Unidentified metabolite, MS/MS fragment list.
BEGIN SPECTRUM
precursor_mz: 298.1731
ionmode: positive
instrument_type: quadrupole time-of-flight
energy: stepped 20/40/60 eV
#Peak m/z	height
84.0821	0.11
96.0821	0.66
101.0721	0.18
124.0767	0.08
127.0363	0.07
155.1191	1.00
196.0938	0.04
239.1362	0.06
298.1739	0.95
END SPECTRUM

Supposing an [M+H]+ ion, M works out to 298.1731 - 1.0073 = 297.1658 Da.
Elemental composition C15H21F2N3O (+1.9 ppm, RDBE 6), picked from 17 formulas within 10 ppm.
Major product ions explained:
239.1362 C13H17F2N2+, loss of C2H5NO
196.0938 C11H12F2N+, loss of C4H10N2O
155.1191 C8H15N2O+, loss of C7H7F2N
127.0363 C7H5F2+, loss of C8H17N3O
124.0767 C7H10NO+, loss of C8H12F2N2
101.0721 C4H9N2O+, loss of C11H13F2N
96.0821 C6H10N+, loss of C9H12F2N2O
84.0821 C5H10N+, loss of C10H12F2N2O; tetrahydropyridinium (piperidine type)
Substructure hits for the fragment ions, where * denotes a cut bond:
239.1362 *CN1CCC(NCc2cccc(F)c2F)CC1
155.1191 *C1CCN(CC(=O)NC)CC1
127.0363 *Cc1cccc(F)c1F
124.0767 *C(=O)CN1CCC(*)CC1
Thus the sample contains 2-(4-{[(2,3-difluorophenyl)methyl]amino}piperidin-1-yl)-N-methylacetamide (C15H21F2N3O), drawn as CNC(=O)CN1CCC(NCc2cccc(F)c2F)CC1.
